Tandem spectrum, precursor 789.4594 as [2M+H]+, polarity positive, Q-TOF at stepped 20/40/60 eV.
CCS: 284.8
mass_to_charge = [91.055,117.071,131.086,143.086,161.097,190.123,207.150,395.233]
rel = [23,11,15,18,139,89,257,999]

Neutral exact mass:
394.2256
Based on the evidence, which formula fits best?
C24H30N2O3
Fragment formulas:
395.233 C24H31N2O3+, 207.150 C12H19N2O+, 190.123 C12H16NO+, 161.097 C11H13O+
Molecular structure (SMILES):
CC(C)N(C)C(=O)c1ccc(CNC(=O)C2(c3ccccc3)CCOCC2)cc1
